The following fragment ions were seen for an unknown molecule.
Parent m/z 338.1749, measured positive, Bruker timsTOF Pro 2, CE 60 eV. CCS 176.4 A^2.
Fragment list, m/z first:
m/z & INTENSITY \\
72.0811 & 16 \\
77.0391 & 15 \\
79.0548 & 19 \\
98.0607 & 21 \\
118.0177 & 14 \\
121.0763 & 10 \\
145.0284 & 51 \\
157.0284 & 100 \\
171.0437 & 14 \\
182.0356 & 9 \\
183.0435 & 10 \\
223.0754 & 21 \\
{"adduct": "[M+H]+", "neutral_mass": "337.1669", "precursor_ion": "C16H25ClN5O+", "fragments": "223.0754 C10H12ClN4+; 157.0284 C5H6ClN4+; 145.0284 C4H6ClN4+; 98.0607 C5H8NO+; 79.0548 C6H7+", "formula": "C16H24ClN5O", "rdbe": "7", "groups": "amide, aniline nitrogen, pyrrolidine, pyrimidine, aryl chloride", "name": "2-[1-(6-amino-5-chloropyrimidin-4-yl)azepan-4-yl]-1-(pyrrolidin-1-yl)ethan-1-one", "smiles": "Nc1ncnc(N2CCCC(CC(=O)N3CCCC3)CC2)c1Cl"}
